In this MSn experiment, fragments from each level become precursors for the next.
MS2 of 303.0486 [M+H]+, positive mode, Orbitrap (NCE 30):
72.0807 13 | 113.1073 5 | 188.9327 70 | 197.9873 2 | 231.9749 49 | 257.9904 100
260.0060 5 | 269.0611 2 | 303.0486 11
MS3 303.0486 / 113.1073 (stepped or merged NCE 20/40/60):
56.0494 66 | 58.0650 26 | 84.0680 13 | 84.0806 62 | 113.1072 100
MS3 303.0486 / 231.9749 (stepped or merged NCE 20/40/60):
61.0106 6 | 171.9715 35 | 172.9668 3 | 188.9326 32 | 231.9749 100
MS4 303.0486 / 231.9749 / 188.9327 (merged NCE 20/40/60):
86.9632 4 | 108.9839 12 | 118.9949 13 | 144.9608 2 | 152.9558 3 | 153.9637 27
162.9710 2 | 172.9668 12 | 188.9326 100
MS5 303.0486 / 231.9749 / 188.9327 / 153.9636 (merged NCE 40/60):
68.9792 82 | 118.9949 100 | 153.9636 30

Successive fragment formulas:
C13H17Cl2N2S+, minus C7H4Cl2S gives C6H13N2+
C13H17Cl2N2S+, minus C4H9N gives C9H8Cl2NS+, minus C2H5N gives C7H3Cl2S+, minus Cl gives C7H3ClS+
Candidate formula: C13H16Cl2N2S
Q: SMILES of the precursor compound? CCN1CCN(C(=S)c2ccc(Cl)c(Cl)c2)CC1
